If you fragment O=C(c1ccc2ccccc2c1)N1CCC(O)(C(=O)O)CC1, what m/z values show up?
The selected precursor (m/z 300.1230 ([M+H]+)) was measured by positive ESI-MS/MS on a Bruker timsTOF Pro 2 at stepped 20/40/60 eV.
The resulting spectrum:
5-30%	300.1232 [C17H18NO4+]
30-100%	127.0548 [C10H7+] / 155.0498 [C11H7O+]
Collision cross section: 171.2
